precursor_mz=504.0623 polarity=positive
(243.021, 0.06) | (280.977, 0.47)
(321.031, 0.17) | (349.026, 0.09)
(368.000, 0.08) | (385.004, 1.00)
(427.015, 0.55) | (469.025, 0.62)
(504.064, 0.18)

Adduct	[M+NH4]+
Neutral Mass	486.0273
Candidate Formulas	C25H12Cl2N4O3 (-0.4 ppm), C24H16Cl2O7 (+2.4 ppm), C16H10F3N6O7P (-3.3 ppm); 271 CHNOPSFCl formulas within 5 ppm
Formula	C24H16Cl2O7
Fragments	469.025 C24H15Cl2O6+, 427.015 C22H13Cl2O5+, 385.004 C20H11Cl2O4+, 368.000 C20H10Cl2O3+, 349.026 C20H10ClO4+, 280.977 C13H7Cl2O3+, 243.021 C14H8ClO2+
Smiles	CC(=O)Oc1cc2c(cc1Cl)C(c1ccccc1C(=O)O)c1cc(Cl)c(OC(C)=O)cc1O2
Instrument	Orbitrap ID-X, MSn scans merged into one pseudo-MS2
Collision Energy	NCE 15/20/40/60 merged
